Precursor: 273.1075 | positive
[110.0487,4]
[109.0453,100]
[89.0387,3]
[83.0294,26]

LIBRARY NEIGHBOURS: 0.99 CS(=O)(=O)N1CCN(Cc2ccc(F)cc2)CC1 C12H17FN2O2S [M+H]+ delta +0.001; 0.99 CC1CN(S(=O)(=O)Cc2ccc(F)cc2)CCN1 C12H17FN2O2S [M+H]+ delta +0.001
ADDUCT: [M+H]+
CANDIDATE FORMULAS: C12H17FN2O2S (+2.7 ppm), C12H20N2OS2 (-5.4 ppm), C14H15F3O2 (-8.1 ppm); 29 CHNOPSFCl formulas within 10 ppm
FORMULA: C12H17FN2O2S
FRAGMENTS: 109.0453 C7H6F+
DIAGNOSTIC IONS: 109.0453 = fluorobenzyl
GROUPS: primary amine; sulfonamide; benzene ring; piperidine; aryl fluoride
SMILES: NC1CCCN(S(=O)(=O)Cc2ccc(F)cc2)C1
INSTRUMENT: Bruker timsTOF Pro 2
COLLISION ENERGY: 60 eV
CCS: 161.7
